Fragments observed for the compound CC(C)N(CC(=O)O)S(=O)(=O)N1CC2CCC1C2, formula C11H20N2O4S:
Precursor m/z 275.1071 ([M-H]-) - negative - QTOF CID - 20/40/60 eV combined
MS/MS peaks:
275.107 67
217.102 15
160.044 100
64.971 6
63.964 15
CCS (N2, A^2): 160.9
